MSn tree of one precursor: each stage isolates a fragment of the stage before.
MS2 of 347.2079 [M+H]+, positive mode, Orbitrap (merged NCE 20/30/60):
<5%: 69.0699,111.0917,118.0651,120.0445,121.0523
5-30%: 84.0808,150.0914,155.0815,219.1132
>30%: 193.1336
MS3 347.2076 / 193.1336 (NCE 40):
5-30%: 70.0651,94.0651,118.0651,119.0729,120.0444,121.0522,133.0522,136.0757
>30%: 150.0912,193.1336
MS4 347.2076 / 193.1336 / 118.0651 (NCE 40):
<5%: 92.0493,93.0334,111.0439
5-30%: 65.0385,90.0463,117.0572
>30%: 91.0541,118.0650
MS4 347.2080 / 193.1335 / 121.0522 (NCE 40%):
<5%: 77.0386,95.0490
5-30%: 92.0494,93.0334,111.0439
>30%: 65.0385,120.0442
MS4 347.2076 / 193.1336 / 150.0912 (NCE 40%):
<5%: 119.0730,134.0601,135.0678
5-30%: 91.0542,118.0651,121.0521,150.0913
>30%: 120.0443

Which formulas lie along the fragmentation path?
C18H27N4O3+, minus C7H10N2O2 gives C11H17N2O+, minus C3H9NO gives C8H8N+
C18H27N4O3+, minus C7H10N2O2 gives C11H17N2O+, minus C4H10N gives C7H7NO+
C18H27N4O3+, minus C7H10N2O2 gives C11H17N2O+, minus C2H5N gives C9H12NO+
{"formula": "C18H26N4O3", "smiles": "COc1ccccc1N1CCN(C(=O)NC2CCCCNC2=O)CC1"}
